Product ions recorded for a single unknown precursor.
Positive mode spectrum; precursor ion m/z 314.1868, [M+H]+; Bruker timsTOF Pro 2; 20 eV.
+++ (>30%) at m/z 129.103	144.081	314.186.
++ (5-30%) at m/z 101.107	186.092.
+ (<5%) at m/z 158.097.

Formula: C18H23N3O2
Smiles: C1CCN(C(=O)CCc2cn(C)c3ccccc23)CC(=O)N1C
